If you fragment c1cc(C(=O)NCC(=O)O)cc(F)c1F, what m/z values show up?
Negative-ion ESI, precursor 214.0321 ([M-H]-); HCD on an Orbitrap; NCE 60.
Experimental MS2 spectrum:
intense (> 30 %): 93.014 / 113.020
moderate (5–30 %): 73.008
faint (≤ 5 %): 157.010
